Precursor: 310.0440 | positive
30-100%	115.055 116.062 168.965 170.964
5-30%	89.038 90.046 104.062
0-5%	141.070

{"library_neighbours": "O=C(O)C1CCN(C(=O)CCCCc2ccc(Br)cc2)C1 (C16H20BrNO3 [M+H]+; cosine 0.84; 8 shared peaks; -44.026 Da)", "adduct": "[M+H-NH3]+", "neutral_mass": "326.0630", "formula": "C14H19BrN2O2", "precursor_ion": "C14H17BrNO2+", "fragments": "168.965 C7H6Br+, 116.062 C9H8+, 115.055 C9H7+, 104.062 C8H8+, 90.046 C7H6+, 89.038 C7H5+", "smiles": "CN(CC(N)=O)C(=O)CCCCc1ccc(Br)cc1", "instrument": "Bruker timsTOF Pro 2", "collision_energy": "60 eV", "ccs": "155.0"}
